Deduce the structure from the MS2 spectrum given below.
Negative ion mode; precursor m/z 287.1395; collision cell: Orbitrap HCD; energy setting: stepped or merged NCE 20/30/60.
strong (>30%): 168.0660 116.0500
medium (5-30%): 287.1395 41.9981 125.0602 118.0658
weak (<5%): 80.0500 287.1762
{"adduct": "[M-H]-", "neutral_mass": "288.1474", "precursor_ion": "C16H19N2O3-", "fragments": "168.0660 C8H10NO3-; 116.0500 C8H6N-; 41.9981 CNO-", "diagnostic_ions": "41.9981 = cyanate", "formula": "C16H20N2O3", "rdbe": "8", "groups": "carboxylic acid, urea, benzene ring", "smiles": "O=C(NC1(C(=O)O)CCCCC1)N1CCc2ccccc21"}
